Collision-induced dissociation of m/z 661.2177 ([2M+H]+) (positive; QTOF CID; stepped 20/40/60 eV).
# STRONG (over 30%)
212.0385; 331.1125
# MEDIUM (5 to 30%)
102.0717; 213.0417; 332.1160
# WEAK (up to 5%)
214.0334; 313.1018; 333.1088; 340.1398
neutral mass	330.1050
precursor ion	C28H39F2N4O8S2+
fragments	331.1125 C14H20FN2O4S+; 102.0717 C5H9FN+
formula	C14H19FN2O4S
rdbe	6
groups	amide; alcohol; sulfonamide; benzene ring; pyrrolidine
smiles	Cc1cc(S(N)(=O)=O)cc(C(=O)N2CC(F)CC2CO)c1C
